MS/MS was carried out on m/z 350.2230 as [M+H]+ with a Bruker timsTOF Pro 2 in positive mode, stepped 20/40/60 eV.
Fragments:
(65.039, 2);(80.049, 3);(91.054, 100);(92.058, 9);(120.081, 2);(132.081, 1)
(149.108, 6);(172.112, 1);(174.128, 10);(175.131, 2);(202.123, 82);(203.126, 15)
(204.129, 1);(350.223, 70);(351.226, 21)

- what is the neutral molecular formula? C22H27N3O
- Which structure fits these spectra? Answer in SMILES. O=C(C1CCN(Cc2ccccc2)CC1)N1CCCC1c1ccccn1
